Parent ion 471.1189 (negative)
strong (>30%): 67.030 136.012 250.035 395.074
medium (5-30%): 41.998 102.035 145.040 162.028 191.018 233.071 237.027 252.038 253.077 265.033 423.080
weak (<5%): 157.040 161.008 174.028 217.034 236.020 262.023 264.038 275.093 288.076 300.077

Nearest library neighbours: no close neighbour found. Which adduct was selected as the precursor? [M-H]-. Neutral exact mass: 472.1271. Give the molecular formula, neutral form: C22H16F4N6O2. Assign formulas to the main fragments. 423.080 C20H10F3N6O2-, 174.028 C6H3F3N3-, 162.028 C5H3F3N3-, 161.008 C4F3N4-, 145.040 C8H5N2O-, 136.012 C3HF3N3-, 41.998 CNO-. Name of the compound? Fluzoparib. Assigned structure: n12nc(C(F)(F)F)nc1CN(C(=O)c1cc(Cc3n[nH]c(=O)c4ccccc34)ccc1F)CC2. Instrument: Orbitrap ID-X. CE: NCE 60%.
